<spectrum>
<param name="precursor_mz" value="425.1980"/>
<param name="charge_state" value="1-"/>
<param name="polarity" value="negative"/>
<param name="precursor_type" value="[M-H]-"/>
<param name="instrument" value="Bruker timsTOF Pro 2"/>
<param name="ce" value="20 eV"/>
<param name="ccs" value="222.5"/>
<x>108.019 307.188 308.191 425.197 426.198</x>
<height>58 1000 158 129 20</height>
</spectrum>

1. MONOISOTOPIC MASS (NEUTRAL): 426.2049
2. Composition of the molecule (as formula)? C18H30N6O4S
3. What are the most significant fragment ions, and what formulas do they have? 307.188 C14H23N6O2-; 108.019 C4H2N3O-
4. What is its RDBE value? 7
5. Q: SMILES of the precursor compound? CCN(CC)C(=O)CN1CCN(C(=O)Nc2ccnn2C2CCS(=O)(=O)C2)CC1
6. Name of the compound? 4-[(diethylcarbamoyl)methyl]-N-[1-(1,1-dioxo-1lambda6-thiolan-3-yl)-1H-pyrazol-5-yl]piperazine-1-carboxamide
